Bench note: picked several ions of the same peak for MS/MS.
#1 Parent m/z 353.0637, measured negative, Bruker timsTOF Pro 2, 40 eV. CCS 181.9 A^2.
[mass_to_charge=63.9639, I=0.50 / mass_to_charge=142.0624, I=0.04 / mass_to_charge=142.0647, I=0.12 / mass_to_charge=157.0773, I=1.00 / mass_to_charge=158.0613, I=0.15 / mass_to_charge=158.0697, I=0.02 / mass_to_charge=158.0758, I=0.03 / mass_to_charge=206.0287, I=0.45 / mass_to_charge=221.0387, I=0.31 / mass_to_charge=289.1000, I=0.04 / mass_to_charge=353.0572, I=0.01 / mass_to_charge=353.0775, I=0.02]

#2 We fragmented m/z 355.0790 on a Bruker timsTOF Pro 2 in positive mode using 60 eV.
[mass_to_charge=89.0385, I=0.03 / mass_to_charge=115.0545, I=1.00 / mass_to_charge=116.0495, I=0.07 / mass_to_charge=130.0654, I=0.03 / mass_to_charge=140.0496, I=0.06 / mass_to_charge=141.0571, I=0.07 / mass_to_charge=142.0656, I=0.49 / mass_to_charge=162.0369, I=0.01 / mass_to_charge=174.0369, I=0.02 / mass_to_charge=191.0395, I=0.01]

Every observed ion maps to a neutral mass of 354.0710 from 353.0637 as [M-H]-; 354.0717 from 355.0790 as [M+H]+.
Q: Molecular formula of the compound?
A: C15H18N2O4S2
Q: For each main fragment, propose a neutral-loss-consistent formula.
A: from the [M-H]- precursor, 289.1000 C15H17N2O2S-; 221.0387 C10H9N2O2S-; 206.0287 C10H8NO2S-; 142.0647 C10H8N-; 63.9639 O2S-
Q: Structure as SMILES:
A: Cc1cnc2c(S(=O)(=O)NCC3CCS(=O)(=O)C3)cccc2c1
